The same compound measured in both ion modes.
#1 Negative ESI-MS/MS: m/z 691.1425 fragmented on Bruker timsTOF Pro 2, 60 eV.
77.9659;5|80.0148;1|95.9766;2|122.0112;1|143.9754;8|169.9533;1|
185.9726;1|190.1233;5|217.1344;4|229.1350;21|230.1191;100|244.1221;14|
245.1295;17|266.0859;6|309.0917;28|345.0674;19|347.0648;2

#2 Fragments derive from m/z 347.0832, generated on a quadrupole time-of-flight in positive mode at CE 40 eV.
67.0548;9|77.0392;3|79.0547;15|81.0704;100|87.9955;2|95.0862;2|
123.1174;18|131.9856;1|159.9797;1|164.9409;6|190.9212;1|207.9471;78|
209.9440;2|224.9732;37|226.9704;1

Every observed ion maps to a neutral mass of 346.0749 from 691.1425 as [2M-H]-; 346.0759 from 347.0832 as [M+H]+.
Candidate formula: C14H19ClN2O4S. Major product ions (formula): from the [2M-H]- precursor, 309.0917 C14H17N2O4S-, 266.0859 C13H16NO3S-, 230.1191 C14H16NO2-, 143.9754 C4H2NO3S-, 77.9659 NO2S-. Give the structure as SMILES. CC(NC(=O)c1cc(S(N)(=O)=O)c(Cl)o1)C1CC2CCC1C2.
